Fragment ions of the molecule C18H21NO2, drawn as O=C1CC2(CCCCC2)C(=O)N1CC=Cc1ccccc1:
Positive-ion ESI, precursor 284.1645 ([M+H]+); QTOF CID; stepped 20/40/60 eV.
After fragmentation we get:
284.1654 104 C18H22NO2+; 180.1024 31 C10H14NO2+; 117.0706 1000 C9H9+; 115.0547 358 C9H7+; 91.0549 190 C7H7+
